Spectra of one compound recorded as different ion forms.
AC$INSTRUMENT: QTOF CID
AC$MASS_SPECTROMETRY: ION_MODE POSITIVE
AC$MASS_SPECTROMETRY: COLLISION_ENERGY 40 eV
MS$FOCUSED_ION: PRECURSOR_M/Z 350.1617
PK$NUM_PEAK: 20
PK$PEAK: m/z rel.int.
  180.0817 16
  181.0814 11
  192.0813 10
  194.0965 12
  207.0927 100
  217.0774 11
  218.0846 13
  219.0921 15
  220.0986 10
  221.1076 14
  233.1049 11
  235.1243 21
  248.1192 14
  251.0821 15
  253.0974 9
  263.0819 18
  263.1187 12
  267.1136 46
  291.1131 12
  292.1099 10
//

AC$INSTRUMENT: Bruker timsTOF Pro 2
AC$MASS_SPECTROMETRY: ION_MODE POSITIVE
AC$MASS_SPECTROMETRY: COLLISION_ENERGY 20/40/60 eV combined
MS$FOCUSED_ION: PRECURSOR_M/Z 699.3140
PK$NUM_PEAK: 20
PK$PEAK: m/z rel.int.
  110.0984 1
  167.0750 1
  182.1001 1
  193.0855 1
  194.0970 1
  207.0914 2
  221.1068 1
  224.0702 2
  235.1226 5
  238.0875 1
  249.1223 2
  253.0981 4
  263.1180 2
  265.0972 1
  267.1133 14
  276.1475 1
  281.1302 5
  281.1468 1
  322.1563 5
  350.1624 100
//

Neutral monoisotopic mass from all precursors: 349.1544 from 350.1617 as [M+H]+, 349.1534 from 699.3140 as [2M+H]+.
Formula: C19H19N5O2
Fragments: from the [M+H]+ precursor, 267.1136 C16H15N2O2+; 251.0821 C15H11N2O2+; 235.1243 C16H15N2+; 207.0927 C14H11N2+; 180.0817 C13H10N+
Smiles: c1ccc2nc3c(c(C(=O)O)c2c1)CN(CC)CC3=Cc1cnnn1C
